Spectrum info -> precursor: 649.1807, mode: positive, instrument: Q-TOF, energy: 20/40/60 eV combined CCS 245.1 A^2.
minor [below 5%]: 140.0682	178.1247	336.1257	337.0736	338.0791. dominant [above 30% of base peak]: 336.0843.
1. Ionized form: [2M+Na]+
2. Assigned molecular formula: C17H15NO5
3. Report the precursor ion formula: C34H30N2NaO10+
4. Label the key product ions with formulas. 336.0843 C17H15NNaO5+
5. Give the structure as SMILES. CC1Oc2ccccc2OC1C(=O)Nc1cccc(C(=O)O)c1
6. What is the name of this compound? 3-(3-methyl-2,3-dihydro-1,4-benzodioxine-2-amido)benzoic acid
